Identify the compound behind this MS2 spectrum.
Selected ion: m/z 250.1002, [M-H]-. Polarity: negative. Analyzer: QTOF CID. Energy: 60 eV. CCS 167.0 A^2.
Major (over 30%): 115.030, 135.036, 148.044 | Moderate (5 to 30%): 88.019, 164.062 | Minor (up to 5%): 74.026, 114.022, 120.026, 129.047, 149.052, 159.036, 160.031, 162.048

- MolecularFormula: C12H14FN3O2
- What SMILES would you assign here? O(CC)CC(=O)NCc1nc2cc(F)ccc2[nH]1
